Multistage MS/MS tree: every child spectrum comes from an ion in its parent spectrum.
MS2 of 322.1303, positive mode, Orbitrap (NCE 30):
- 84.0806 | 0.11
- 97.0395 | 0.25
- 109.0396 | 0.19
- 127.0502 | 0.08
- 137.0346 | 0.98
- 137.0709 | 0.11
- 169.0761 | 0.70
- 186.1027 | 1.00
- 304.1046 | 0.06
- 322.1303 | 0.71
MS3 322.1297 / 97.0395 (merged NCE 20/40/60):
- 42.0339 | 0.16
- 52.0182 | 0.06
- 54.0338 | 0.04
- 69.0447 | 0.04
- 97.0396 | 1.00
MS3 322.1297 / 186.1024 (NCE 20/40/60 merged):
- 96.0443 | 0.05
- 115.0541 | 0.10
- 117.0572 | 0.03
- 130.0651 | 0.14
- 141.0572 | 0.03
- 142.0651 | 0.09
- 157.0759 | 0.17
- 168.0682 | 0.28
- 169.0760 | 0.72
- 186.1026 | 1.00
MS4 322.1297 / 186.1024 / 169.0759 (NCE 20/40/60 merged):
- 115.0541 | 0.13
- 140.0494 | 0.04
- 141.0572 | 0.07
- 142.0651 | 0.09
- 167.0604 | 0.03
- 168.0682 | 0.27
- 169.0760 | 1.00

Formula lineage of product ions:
C17H16N5O2+, minus C13H11N3O gives C4H5N2O+
C17H16N5O2+, minus C6H4N2O2 gives C11H12N3+, minus H3N gives C11H9N2+
1. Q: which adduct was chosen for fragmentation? [M+H]+
2. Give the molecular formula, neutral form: C17H15N5O2
3. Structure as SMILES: O=C(Cn1ncccc1=O)NCc1cccnc1-c1cccnc1
